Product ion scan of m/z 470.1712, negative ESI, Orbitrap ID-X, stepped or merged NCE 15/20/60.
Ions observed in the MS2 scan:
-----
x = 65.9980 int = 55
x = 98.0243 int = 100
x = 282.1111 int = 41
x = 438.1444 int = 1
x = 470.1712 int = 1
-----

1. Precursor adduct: [M-H]-
2. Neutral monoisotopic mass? 471.1770
3. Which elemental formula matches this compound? C25H24F3N3O3
4. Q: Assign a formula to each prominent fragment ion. 282.1111 C15H15F3NO-; 98.0243 C4H4NO2-; 65.9980 C3NO-
5. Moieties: ester; ketone; methoxy; aniline nitrogen; benzene ring; pyridine; trifluoromethyl
6. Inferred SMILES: COC(=O)C1=C(N)N(c2cccc(C(F)(F)F)c2)C2=C(C(=O)CC(C)(C)C2)C1c1cccnc1
